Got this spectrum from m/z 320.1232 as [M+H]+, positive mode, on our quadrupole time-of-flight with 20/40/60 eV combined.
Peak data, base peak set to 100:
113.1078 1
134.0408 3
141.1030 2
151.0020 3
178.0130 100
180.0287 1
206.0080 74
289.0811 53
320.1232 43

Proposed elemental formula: C16H18FN3OS. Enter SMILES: CNC1CCCN(C(=O)c2cnc(-c3ccccc3F)s2)C1.
